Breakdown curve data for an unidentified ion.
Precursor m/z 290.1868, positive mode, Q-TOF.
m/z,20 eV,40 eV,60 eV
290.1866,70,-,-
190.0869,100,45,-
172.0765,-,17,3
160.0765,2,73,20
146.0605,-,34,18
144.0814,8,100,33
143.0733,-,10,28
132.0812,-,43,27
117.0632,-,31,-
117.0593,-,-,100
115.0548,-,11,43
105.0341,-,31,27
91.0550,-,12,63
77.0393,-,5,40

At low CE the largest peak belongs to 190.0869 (C11H12NO2+); by high CE, 117.0593 (C8H7N+) is largest.
ADDUCT	[M+H]+
FRAGMENTS	190.0869 C11H12NO2+, 172.0765 C11H10NO+, 160.0765 C10H10NO+, 146.0605 C9H8NO+, 144.0814 C10H10N+, 143.0733 C10H9N+, 132.0812 C9H10N+, 117.0593 C8H7N+
FORMULA	C16H23N3O2
SMILES	NC1CCCN(C(=O)c2ccccc2N2CCOCC2)C1
